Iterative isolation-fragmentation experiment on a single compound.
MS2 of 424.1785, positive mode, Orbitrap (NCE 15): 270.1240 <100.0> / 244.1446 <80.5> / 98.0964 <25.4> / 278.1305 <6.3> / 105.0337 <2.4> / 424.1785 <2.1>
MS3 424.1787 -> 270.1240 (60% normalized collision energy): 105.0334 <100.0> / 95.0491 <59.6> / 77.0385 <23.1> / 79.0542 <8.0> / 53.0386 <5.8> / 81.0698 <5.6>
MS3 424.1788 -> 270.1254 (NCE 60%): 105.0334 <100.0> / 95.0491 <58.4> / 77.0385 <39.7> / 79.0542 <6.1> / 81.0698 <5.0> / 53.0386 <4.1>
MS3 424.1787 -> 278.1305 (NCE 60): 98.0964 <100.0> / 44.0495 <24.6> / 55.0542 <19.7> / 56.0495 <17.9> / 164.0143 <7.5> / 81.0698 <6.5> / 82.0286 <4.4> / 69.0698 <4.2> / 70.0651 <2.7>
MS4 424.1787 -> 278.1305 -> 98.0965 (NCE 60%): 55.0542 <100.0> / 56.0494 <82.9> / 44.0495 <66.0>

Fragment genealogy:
C22H23FN5O3+ -(C7H7FN2O)-> C15H16N3O2+
C22H23FN5O3+ -(C8H6N2O)-> C14H17FN3O2+ -(C8H5FN2O2)-> C6H12N+
Name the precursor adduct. [M+H]+. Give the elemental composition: C22H22FN5O3. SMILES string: NC(=O)c1cc(NC(=O)N2CCCCCC2c2noc(-c3ccccc3)n2)ccc1F.
